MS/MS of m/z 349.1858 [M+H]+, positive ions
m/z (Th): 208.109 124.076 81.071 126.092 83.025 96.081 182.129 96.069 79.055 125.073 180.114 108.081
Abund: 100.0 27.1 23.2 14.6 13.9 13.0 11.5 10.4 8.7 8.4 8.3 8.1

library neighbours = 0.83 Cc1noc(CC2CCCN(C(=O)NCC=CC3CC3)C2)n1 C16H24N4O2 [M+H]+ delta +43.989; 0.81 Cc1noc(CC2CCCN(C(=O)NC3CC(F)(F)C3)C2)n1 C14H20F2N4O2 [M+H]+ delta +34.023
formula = C15H23F3N4O2
smiles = N1(C(=O)NC(C(C)C)C(F)(F)F)CCCC(Cc2nc(C)no2)C1
instrument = Bruker timsTOF Pro 2
collision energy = 40 eV
ccs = 176.7
